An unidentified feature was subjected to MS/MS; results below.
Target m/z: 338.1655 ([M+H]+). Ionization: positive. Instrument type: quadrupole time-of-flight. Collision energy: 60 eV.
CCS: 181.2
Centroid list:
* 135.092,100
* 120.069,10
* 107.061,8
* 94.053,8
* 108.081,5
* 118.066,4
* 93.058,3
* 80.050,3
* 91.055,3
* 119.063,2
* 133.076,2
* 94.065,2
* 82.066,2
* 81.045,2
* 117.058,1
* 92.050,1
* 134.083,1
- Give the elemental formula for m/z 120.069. C7H8N2+
- Provide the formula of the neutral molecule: C15H23N5O2S
- How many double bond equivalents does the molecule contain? 7
- Detected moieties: sulfonamide, imidazole
- Which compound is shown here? N-({5H,6H,7H,8H-imidazo[1,2-a]pyridin-2-yl}methyl)-N-methyl-1-(propan-2-yl)-1H-imidazole-4-sulfonamide
- Assigned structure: CC(C)n1cnc(S(=O)(=O)N(C)Cc2cn3c(n2)CCCC3)c1
